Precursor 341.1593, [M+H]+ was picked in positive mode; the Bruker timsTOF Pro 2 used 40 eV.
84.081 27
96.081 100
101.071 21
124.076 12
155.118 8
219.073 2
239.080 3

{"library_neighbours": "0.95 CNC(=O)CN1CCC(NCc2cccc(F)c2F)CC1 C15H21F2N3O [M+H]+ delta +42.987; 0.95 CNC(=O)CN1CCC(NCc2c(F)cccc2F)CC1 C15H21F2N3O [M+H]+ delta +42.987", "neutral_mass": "340.1511", "formula": "C16H19F3N4O", "diagnostic_ions": "84.081 = tetrahydropyridinium (piperidine type)", "groups": "amide, tertiary amine, aniline nitrogen, nitrile, benzene ring, piperidine, trifluoromethyl", "smiles": "c1(NC2CCN(CC(=O)NC)CC2)cc(C#N)ccc1C(F)(F)F"}
